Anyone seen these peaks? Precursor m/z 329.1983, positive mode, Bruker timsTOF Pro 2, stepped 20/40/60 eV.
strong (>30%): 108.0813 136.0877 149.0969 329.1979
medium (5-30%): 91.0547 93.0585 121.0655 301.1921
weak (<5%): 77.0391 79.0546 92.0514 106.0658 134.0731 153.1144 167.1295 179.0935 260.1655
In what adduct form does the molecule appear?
[M+H]+
Proposed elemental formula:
C18H24N4O2
Name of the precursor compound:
2-(2-methoxyphenyl)-2-methyl-N-(1-methyl-4,5,6,7-tetrahydro-1H-1,2,3-benzotriazol-6-yl)propanamide
2D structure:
COc1ccccc1C(C)(C)C(=O)NC1CCc2nnn(C)c2C1
